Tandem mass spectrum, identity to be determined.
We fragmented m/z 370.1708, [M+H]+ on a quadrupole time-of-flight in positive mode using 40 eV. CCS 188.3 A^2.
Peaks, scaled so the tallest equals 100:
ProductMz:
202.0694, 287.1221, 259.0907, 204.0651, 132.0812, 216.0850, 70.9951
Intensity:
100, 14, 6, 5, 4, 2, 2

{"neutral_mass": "369.1623", "fragments": "287.1221 C16H19N2OS+; 259.0907 C14H15N2OS+; 202.0694 C12H12NS+", "formula": "C19H23N5OS", "smiles": "CCc1ccc(-c2nc(CN3CCOCC3c3ncnn3C)cs2)cc1"}
